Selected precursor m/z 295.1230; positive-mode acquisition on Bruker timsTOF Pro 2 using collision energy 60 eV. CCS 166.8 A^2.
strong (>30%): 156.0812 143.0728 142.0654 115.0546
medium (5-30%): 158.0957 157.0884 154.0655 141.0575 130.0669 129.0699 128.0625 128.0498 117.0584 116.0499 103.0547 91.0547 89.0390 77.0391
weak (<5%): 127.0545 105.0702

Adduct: [M+H]+
Neutral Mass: 294.1150
Precursor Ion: C13H19N4O2S+
Fragments: 105.0702 C8H9+; 103.0547 C8H7+; 91.0547 C7H7+; 89.0390 C7H5+; 77.0391 C6H5+
Diagnostic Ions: 77.0391 = phenyl
Formula: C13H18N4O2S
Rdbe: 7
Groups: sulfonamide; benzene ring
Smiles: CCS(=O)(=O)NCc1cn(-c2c(C)cccc2C)nn1
Name: N-{[1-(2,6-dimethylphenyl)-1H-1,2,3-triazol-4-yl]methyl}ethane-1-sulfonamide
